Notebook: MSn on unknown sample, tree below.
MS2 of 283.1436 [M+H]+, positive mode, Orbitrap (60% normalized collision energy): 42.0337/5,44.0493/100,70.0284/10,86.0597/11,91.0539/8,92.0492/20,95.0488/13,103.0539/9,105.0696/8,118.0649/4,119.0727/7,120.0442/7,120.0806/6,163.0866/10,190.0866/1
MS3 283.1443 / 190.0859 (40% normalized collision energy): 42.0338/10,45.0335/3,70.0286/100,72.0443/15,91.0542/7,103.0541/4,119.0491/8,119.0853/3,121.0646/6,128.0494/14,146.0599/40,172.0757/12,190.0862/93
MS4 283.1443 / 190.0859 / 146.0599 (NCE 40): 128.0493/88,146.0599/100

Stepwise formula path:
C17H19N2O2+, minus C6H7N gives C11H12NO2+, minus C2H4O gives C9H8NO+
Q: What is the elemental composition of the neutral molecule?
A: C17H18N2O2
Q: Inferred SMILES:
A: O=C(Nc1ccccc1)N1CCOCC1c1ccccc1
